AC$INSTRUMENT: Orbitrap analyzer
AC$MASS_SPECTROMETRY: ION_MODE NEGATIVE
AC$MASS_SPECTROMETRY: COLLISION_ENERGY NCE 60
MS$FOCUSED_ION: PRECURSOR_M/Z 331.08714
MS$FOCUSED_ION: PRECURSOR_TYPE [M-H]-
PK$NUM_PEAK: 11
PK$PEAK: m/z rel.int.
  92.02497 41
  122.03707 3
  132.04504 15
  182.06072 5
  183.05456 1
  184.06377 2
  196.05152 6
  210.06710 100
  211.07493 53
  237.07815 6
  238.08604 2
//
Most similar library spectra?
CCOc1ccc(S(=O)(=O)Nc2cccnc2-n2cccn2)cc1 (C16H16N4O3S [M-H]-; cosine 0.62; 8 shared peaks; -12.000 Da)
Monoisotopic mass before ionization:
332.0943
Formulas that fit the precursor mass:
C15H16N4O3S (+0.3 ppm), C9H17N8O2PS (+3.4 ppm), C12H14F2N4O5 (+3.6 ppm), C14H20O7S (+4.3 ppm), C13H21N2O4PS (-4.7 ppm); 41 CHNOPSFCl formulas within 5 ppm
Elemental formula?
C15H16N4O3S
Output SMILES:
Cc1cc(S(=O)(=O)Nc2cnc3ccnn3c2)ccc1OCC
